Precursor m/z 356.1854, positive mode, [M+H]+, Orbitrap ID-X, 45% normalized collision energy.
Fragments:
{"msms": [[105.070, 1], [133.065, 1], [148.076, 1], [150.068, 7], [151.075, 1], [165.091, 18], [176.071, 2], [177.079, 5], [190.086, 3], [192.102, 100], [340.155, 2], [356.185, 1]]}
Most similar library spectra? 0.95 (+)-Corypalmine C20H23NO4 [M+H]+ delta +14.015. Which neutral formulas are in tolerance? C21H25NO4 (-0.7 ppm), C12H27FN5O4P (-1.0 ppm), C14H31ClN3O3P (-2.9 ppm), C18H26FNO5 (-3.9 ppm); 22 CHNOPSFCl formulas within 5 ppm. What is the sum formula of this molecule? C21H25NO4. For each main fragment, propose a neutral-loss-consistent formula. 192.102 C11H14NO2+; 165.091 C10H13O2+; 150.068 C9H10O2+. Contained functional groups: methoxy, tertiary amine, benzene ring. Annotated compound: Rotundine. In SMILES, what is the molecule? C12Cc3ccc(OC)c(OC)c3CN1CCc1cc(OC)c(OC)cc12. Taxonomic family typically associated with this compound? Papaveraceae.
